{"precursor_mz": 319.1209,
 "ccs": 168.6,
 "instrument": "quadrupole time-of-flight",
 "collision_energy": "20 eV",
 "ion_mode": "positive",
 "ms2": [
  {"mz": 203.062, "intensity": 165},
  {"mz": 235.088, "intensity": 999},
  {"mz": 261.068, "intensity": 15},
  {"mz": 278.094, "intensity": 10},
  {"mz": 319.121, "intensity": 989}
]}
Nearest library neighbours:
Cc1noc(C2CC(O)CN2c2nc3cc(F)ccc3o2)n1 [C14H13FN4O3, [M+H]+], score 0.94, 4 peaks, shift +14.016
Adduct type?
[M+H]+
Elemental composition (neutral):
C15H15FN4O3
Assign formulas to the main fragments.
235.088 C12H12FN2O2+, 203.062 C11H8FN2O+
Assigned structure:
COC1CC(c2nc(C)no2)N(c2nc3cc(F)ccc3o2)C1
